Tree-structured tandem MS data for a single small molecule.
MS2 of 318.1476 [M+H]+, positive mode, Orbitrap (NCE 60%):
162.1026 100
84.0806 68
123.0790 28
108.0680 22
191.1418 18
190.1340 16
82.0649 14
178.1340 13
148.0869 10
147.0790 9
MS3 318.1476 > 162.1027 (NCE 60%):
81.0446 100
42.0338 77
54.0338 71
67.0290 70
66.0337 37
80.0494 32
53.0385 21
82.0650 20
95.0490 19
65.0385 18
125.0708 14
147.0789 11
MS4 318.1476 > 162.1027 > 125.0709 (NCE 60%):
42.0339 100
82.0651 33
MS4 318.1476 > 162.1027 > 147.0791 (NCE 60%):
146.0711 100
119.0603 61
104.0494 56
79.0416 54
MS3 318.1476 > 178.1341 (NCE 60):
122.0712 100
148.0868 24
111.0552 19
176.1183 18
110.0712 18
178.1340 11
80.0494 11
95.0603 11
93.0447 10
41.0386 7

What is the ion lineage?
C16H21ClN5+ -(C7H9ClN2)-> C9H12N3+ -(CH3)-> C8H9N3+
C16H21ClN5+ -(C6H5ClN2)-> C10H16N3+
1. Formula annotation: C16H20ClN5
2. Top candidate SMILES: Cc1cc(CNc2ccc(Cl)cn2)nc(N2CCCCC2)n1
